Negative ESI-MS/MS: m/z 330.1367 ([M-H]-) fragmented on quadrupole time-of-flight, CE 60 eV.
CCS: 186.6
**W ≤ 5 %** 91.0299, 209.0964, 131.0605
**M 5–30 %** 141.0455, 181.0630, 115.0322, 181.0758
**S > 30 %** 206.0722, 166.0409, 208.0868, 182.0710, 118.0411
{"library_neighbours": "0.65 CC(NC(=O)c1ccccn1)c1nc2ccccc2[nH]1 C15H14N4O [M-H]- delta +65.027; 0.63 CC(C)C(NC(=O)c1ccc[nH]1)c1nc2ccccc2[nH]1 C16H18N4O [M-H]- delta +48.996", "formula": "C19H17N5O", "smiles": "C#CCNC(=O)c1cc(C2CC2)nc2c1c(C)nn2-c1ccccn1"}
